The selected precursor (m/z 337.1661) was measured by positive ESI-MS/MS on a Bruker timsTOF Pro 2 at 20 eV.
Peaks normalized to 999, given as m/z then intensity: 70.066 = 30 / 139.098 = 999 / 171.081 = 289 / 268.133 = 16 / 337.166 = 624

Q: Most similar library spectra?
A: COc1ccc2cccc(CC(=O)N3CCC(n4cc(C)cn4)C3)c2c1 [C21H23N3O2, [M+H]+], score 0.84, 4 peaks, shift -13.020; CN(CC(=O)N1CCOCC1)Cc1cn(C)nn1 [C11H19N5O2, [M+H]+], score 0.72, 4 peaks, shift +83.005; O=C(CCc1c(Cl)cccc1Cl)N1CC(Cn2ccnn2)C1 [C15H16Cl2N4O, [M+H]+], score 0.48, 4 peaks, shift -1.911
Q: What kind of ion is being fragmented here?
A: [M+H]+
Q: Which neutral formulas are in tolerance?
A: C12H25F4N2O2P (-0.5 ppm), C19H20N4O2 (+0.6 ppm), C16H29FO2S2 (-1.4 ppm), C11H21FN6O5 (+9.2 ppm); 44 CHNOPSFCl formulas within 10 ppm
Q: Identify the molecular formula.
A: C19H20N4O2
Q: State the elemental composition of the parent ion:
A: C19H21N4O2+
Q: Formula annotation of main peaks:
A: 171.081 C12H11O+; 139.098 C6H11N4+
Q: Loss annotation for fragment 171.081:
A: C7H10N4O
Q: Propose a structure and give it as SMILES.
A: COc1ccc2cccc(CC(=O)N3CCC(n4cncn4)C3)c2c1
